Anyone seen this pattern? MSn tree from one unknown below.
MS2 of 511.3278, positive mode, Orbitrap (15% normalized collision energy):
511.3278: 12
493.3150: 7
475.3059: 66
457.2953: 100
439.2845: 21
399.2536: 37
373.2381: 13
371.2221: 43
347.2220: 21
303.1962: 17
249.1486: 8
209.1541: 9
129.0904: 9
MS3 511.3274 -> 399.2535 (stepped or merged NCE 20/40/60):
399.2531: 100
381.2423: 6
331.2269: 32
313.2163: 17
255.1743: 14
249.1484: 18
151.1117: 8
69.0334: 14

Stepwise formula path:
C28H47O8+ -(C3H12O4)-> C25H35O4+
- Ionization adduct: [M+H]+
- Give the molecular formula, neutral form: C28H46O8
- What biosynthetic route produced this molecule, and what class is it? Terpenoids; Steroids
- Structure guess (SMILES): CC(CC(O)C(C)(O)C1CCC2(O)C3=CC(=O)C4CC(O)C(O)CC4(C)C3CCC12C)C(C)(O)CO
- Taxa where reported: Chenopodium quinoa
